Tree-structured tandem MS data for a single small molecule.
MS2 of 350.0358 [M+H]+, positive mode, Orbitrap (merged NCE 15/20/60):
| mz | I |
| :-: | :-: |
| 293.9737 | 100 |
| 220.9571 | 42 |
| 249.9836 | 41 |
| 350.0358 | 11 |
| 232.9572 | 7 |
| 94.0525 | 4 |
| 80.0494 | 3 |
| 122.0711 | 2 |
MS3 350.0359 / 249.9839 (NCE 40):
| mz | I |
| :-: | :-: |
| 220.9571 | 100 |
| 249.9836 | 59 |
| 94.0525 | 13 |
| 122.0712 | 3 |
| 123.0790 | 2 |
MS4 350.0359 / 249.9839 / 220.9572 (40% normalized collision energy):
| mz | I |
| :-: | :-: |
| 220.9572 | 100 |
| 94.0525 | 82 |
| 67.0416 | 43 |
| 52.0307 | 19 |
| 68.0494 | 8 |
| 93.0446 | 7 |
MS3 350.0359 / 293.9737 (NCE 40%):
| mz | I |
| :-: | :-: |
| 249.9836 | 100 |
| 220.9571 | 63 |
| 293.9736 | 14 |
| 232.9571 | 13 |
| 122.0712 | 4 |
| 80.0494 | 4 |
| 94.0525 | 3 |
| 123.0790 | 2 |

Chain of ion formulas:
C11H17IN3O2+, minus C5H8O2 gives C6H9IN3+, minus CH3N gives C5H6IN2+
C11H17IN3O2+, minus C4H8 gives C7H9IN3O2+
1. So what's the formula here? C11H16IN3O2
2. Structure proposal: CC(C)(C)OC(=O)N1CCc2nc(I)[nH]c2C1
